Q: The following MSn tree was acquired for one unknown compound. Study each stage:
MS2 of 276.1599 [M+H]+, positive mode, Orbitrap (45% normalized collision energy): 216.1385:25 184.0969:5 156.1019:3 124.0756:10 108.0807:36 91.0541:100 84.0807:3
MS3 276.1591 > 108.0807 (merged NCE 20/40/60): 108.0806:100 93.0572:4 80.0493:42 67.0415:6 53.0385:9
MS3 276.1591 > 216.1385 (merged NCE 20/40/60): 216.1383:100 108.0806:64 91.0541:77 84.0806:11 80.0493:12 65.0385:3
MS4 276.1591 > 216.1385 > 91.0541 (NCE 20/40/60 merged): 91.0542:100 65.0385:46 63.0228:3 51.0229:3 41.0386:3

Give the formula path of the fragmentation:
C16H22NO3+ -(C9H12O3)-> C7H10N+
C16H22NO3+ -(C2H4O2)-> C14H18NO+ -(C7H11NO)-> C7H7+
Suggest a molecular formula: C16H21NO3. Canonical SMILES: C1C(OCc2ccccc2)CC2(C(=O)OC)CCCN12.
